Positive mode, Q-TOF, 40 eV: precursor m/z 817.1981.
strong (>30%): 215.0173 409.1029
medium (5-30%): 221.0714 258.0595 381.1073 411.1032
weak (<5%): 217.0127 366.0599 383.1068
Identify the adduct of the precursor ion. [2M+H]+
Give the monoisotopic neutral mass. 408.0944
What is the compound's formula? C22H17FN2O3S
Which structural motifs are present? amide, lactam, benzene ring, piperazine, thiophene, aryl fluoride
Q: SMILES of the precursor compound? O=C1NCCN(C(=O)c2cc3c(s2)-c2ccccc2OC3)C1c1ccccc1F
